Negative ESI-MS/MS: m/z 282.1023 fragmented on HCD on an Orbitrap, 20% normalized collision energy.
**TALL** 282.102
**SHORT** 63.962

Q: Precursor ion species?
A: [M-H]-
Q: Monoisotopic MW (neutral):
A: 283.1103
Q: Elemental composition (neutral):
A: C11H17N5O2S
Q: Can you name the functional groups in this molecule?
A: sulfonamide; pyrazole
Q: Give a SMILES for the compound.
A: CCn1cc(S(=O)(=O)Nc2c(C)c(C)nn2C)cn1
